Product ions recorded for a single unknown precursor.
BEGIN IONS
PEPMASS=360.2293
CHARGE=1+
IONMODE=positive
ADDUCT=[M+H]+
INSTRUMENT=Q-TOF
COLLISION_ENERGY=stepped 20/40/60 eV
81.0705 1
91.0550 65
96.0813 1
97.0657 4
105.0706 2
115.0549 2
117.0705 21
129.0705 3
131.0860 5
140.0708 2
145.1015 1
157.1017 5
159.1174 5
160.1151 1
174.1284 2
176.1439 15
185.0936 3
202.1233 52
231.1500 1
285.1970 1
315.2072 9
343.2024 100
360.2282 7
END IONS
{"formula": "C20H29N3O3", "rdbe": "8", "smiles": "O=C(NCC1(C(N)=O)CCOCC1)N1CCC(Cc2ccccc2)CC1"}
